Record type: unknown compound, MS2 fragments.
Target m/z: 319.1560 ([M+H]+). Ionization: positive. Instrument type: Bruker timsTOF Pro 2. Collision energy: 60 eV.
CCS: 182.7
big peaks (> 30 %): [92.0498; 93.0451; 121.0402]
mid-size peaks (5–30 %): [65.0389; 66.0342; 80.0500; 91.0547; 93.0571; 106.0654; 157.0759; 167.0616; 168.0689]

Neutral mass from [M+H]+: 319.1560 - 1.0073 = 318.1487 Da.
At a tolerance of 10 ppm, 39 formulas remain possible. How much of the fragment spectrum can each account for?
C16H19FN4O2 -1.5 ppm, 100%
C19H18N4O +2.1 ppm, 100%
C17H23N2O2P -3.1 ppm, 100%
C9H16F2N10O +3.3 ppm, 100%
C18H23ClN2O -3.7 ppm, 100%
Tie-break: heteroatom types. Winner C19H18N4O (+2.1 ppm, RDBE 13); runner-up C16H19FN4O2 needs more element kinds.
Sub-formulas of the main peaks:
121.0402 C6H5N2O+, loss of C13H14N2
93.0571 C6H7N+, loss of C13H12N3O
93.0451 C5H5N2+, loss of C14H14N2O
92.0498 C6H6N+, loss of C13H13N3O
80.0500 C5H6N+, loss of C14H13N3O
So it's C(=O)(Nc1ccc(C)cc1)c1ccc(NCc2ccccn2)nc1, which fits C19H18N4O.
